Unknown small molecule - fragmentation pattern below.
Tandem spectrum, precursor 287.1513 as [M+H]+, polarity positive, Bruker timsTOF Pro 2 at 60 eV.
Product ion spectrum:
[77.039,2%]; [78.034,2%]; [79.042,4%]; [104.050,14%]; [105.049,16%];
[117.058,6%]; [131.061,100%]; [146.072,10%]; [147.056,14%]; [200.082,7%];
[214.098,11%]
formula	C15H18N4O2
smiles	CC(C)(C(N)=O)c1nc(C2(c3ccncc3)CCC2)no1
